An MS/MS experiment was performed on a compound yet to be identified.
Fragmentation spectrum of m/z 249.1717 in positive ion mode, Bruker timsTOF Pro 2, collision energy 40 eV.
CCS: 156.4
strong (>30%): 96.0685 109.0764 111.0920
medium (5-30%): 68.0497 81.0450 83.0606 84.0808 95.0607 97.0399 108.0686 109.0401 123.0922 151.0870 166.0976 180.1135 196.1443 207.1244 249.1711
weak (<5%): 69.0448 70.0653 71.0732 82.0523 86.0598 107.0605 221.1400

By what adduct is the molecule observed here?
[M+H]+
Composition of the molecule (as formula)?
C13H20N4O
Suggested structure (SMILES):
CCN(CCC#N)C(=O)Cn1ccnc1C(C)C
Compound:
N-(2-cyanoethyl)-N-ethyl-2-[2-(propan-2-yl)-1H-imidazol-1-yl]acetamide
